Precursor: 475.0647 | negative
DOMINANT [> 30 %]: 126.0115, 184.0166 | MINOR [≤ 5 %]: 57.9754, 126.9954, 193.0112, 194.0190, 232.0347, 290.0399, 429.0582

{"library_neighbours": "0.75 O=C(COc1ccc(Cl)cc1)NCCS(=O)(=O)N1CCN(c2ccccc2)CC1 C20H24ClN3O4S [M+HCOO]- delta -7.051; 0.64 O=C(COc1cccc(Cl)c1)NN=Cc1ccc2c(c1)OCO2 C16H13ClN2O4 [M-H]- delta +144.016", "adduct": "[M+HCOO]-", "candidate_formulas": "C20H16ClFN4O2S (-0.4 ppm), C23H15ClN4OS (+2.3 ppm), C19H23ClO5S2 (-2.4 ppm), C21H8F6N4 (+2.7 ppm), C19H5F3N10 (+3.3 ppm); 158 CHNOPSFCl formulas within 5 ppm", "formula": "C20H16ClFN4O2S", "fragments": "232.0347 C11H7FN3S-, 126.9954 C6H4ClO-", "groups": "amide, benzene ring, thiazole, aryl fluoride, aryl chloride", "smiles": "O=C(COc1ccc(Cl)cc1)NCCc1csc2nc(-c3ccc(F)cc3)nn12", "instrument": "Orbitrap ID-X, MSn scans merged into one pseudo-MS2", "collision_energy": "NCE 15/20/40/60 merged"}
